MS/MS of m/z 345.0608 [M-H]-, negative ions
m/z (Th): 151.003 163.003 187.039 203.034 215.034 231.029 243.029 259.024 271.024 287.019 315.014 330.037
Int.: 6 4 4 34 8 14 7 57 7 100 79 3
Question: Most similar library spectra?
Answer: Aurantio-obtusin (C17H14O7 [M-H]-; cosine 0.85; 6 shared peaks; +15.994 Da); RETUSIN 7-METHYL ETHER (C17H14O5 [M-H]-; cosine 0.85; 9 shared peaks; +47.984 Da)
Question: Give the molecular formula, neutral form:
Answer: C17H14O8
Question: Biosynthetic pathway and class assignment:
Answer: Shikimates and Phenylpropanoids > Flavonoids > Flavonols
Question: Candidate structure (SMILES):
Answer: c1(O)c(-c2cc(OC)c(O)c(OC)c2)oc2cc(O)cc(O)c2c1=O
Question: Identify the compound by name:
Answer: Syringetin
Question: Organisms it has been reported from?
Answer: Pinus halepensis, Pinus brutia
Question: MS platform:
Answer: Orbitrap ID-X
Question: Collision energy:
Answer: NCE 60
